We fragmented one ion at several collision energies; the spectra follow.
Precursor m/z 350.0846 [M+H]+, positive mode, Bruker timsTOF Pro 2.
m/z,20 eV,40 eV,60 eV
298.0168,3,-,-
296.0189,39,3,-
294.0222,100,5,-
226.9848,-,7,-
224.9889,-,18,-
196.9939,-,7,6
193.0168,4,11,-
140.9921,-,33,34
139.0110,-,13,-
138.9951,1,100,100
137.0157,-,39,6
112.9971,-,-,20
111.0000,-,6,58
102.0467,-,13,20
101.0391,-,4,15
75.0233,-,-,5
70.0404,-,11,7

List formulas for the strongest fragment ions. 294.0222 C11H9ClN5OS+, 224.9889 C9H6ClN2OS+, 193.0168 C9H6ClN2O+, 111.0000 C6H4Cl+, 70.0404 C2H4N3+. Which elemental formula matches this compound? C15H16ClN5OS. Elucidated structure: CC(C)(C)n1cnnc1SCc1nnc(-c2cccc(Cl)c2)o1.
